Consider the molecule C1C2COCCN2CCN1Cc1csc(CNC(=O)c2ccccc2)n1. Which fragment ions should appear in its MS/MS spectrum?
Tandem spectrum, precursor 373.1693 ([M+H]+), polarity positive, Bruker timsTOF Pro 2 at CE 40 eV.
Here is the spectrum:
77.0386 / 38 (C6H5+),
98.0064 / 63 (C4H4NS+),
105.0339 / 999 (C7H5O+),
134.0606 / 223 (C8H8NO+),
141.1028 / 102 (C7H13N2O+),
231.0592 / 568 (C12H11N2OS+),
233.0569 / 40,
373.1690 / 68 (C19H25N4O2S+)
